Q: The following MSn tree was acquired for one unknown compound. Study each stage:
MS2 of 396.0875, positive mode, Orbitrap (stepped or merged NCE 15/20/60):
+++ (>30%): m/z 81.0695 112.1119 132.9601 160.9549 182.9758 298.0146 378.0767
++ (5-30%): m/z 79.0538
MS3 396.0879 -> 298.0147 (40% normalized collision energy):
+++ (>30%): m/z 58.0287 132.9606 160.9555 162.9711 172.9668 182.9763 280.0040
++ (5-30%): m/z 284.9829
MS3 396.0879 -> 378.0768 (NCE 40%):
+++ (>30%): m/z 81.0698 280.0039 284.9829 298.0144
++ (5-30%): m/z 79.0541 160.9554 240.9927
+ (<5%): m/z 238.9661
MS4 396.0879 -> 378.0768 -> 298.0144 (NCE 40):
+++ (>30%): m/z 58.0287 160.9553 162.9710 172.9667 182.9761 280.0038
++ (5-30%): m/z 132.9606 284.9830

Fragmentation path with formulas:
C18H20Cl2N3O3+ -(C6H10O)-> C12H10Cl2N3O2+
C18H20Cl2N3O3+ -(H2O)-> C18H18Cl2N3O2+ -(C6H8)-> C12H10Cl2N3O2+
Which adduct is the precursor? [M+H]+. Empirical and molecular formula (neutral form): C18H19Cl2N3O3. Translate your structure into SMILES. CN(CC1(O)CCCC1)C(=O)c1ccc(Oc2cccc(Cl)c2Cl)nn1.
